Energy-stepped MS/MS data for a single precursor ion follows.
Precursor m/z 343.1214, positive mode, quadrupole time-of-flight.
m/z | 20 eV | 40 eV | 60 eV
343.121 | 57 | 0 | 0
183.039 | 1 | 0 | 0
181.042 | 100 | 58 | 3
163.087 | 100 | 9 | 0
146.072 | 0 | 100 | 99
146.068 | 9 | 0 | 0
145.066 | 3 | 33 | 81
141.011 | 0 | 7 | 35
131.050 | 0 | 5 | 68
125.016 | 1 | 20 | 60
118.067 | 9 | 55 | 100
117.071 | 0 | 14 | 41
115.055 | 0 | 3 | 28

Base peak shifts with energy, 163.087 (C9H11N2O+) first, then 118.067 (C8H8N+) at the top of the ramp.
How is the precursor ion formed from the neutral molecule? [M+H]+. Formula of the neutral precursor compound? C19H19ClN2O2. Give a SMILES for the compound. O=C(NC1CCCOc2c(Cl)cccc21)C1CCc2cccnc21.
